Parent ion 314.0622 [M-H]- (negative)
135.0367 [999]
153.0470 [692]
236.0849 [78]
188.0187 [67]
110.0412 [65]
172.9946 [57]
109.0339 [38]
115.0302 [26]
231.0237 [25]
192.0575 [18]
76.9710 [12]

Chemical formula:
C12H14FN3O4S
State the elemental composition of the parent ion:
C12H13FN3O4S-
Putative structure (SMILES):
CS(=O)(=O)Nc1ccc(F)cc1C(=O)NC1CNC(=O)C1
Molecule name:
5-fluoro-2-methanesulfonamido-N-(5-oxopyrrolidin-3-yl)benzamide
MS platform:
Bruker timsTOF Pro 2
CE:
40 eV
Collision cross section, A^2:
166.8
